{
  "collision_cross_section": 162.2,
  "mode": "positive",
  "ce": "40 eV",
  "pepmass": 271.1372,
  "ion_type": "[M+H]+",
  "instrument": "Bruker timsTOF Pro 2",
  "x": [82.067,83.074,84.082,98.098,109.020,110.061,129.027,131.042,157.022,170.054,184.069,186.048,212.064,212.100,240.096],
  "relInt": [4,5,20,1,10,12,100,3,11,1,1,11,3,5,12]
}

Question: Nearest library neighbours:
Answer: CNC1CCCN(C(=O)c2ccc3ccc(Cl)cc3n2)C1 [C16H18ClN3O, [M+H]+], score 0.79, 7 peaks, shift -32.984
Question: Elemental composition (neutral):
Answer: C12H16F2N4O
Question: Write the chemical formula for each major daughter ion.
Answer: 240.096 C11H12F2N3O+; 212.100 C10H12F2N3+; 186.048 C7H6F2N3O+; 157.022 C6H3F2N2O+; 129.027 C5H3F2N2+; 110.061 C6H8NO+; 84.082 C5H10N+; 83.074 C5H9N+
Question: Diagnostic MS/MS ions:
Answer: 84.082 = tetrahydropyridinium (piperidine type)
Question: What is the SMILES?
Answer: CNC1CCCN(C(=O)c2cc(C(F)F)ncn2)C1
